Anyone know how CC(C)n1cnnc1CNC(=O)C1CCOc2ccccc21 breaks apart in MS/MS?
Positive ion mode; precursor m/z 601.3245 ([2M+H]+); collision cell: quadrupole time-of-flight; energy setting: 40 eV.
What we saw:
    (301.1661;1.00) = C16H21N4O2+
    (141.1169;0.06)
    (141.1134;0.34) = C6H13N4+
    (99.0650;0.11) = C3H7N4+
CCS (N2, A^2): 233.1
